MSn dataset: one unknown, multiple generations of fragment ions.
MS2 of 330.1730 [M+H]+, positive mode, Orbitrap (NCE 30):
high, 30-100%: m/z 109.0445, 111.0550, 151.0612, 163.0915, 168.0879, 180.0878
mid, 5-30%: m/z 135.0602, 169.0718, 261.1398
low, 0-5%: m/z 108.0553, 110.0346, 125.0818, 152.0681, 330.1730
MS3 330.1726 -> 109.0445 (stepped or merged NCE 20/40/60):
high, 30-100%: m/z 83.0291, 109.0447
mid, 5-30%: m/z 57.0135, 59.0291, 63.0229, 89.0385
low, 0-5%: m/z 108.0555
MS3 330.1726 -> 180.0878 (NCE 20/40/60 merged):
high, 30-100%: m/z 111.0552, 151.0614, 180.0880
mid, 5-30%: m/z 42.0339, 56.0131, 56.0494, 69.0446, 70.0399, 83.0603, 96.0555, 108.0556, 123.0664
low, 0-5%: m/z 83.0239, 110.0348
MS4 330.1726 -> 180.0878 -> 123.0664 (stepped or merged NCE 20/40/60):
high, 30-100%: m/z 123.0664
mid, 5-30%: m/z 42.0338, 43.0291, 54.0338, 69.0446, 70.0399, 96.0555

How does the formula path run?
C17H21FN5O+ -(C10H15N5O)-> C7H6F+
C17H21FN5O+ -(C10H11F)-> C7H10N5O+ -(C2H3NO)-> C5H7N4+
{"formula": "C17H20FN5O", "smiles": "O=C(NCC1(Cc2ccc(F)cc2)CC1)N1CCn2ncnc2C1"}
